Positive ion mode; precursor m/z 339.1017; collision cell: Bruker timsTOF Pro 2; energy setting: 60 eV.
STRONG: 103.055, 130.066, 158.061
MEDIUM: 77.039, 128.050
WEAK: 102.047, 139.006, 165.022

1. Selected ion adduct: [M+H]+
2. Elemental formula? C18H15ClN4O
3. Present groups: amide, benzene ring, pyridine, indole, imidazole, aryl chloride
4. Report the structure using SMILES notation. Cn1cc(C(=O)NCc2cn3cc(Cl)ccc3n2)c2ccccc21
